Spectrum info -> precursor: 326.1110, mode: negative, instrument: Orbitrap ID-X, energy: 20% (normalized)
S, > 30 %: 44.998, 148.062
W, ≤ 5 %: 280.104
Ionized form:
[M+HCOO]-
Deduce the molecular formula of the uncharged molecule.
C11H15N5O4
What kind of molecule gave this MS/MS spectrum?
Nucleosides, nucleotides, and analogues / Purine nucleosides
Putative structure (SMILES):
C1(O)C(O)C(CO)OC1n1cnc2c(NC)ncnc21
Which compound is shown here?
N6-Methyladenosine
